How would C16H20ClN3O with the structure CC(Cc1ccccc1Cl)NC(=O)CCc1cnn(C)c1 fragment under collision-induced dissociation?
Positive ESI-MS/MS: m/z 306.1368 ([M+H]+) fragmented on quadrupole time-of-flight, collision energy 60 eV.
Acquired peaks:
|m/e|Relative|
|---|---|
|68.050|34|
|89.039|176|
|90.046|55|
|95.061|589|
|99.000|70|
|109.077|72|
|115.054|25|
|125.016|1000|
